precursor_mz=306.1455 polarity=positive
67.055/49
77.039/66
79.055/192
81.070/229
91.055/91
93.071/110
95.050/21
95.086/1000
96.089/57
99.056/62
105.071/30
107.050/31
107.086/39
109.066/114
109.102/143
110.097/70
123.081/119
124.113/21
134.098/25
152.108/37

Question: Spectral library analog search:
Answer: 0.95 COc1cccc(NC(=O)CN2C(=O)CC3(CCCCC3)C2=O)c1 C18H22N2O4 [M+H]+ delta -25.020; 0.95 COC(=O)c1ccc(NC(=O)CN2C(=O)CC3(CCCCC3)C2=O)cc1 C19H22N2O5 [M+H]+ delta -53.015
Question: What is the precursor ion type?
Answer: [M+H]+
Question: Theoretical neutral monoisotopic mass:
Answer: 305.1376
Question: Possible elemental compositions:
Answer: C15H19N3O4 (+2.2 ppm), C14H24ClNO4 (-3.8 ppm), C10H20ClN7O2 (+5.0 ppm), C16H20FN3S (+6.6 ppm), C12H23N3O4S (-8.9 ppm); 26 CHNOPSFCl formulas within 10 ppm
Question: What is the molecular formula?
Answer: C15H19N3O4
Question: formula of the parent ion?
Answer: C15H20N3O4+
Question: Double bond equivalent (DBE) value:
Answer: 8
Question: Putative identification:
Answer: 2-{1,3-dioxo-2-azaspiro[4.5]decan-2-yl}-N-(5-methyl-1,2-oxazol-3-yl)acetamide
Question: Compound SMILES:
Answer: Cc1cc(NC(=O)CN2C(=O)CC3(CCCCC3)C2=O)no1
Question: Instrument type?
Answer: Bruker timsTOF Pro 2
Question: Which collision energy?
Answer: 60 eV
Question: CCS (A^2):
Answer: 173.6
